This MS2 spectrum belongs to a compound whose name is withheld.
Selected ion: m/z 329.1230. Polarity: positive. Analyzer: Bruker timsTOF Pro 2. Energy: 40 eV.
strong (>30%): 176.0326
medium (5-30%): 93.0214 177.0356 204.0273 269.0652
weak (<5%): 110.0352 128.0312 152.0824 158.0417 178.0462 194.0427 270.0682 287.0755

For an [M+H]+ ion, the uncharged species has mass 329.1230 - 1.0073 = 328.1157 Da.
Formula: C14H15F3N4O2, +3.1 ppm, RDBE 8 (one of 59 candidates at 10 ppm).
Assigned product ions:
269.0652 C11H8F3N4O+, loss of C3H8O
204.0273 C8H5F3NO2+, loss of C6H11N3
176.0326 C7H5F3NO+, loss of C7H11N3O
110.0352 C4H4N3O+, loss of C10H12F3NO
Fragments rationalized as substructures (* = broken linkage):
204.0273 *C(=O)c1cccc(OCC(F)(F)F)n1
176.0326 *c1cccc(OCC(F)(F)F)n1
110.0352 *C(=O)Nc1ccnn1*
Structure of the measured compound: N-(1-propyl-1H-pyrazol-5-yl)-6-(2,2,2-trifluoroethoxy)pyridine-2-carboxamide, C14H15F3N4O2, CCCn1nccc1NC(=O)c1cccc(OCC(F)(F)F)n1.
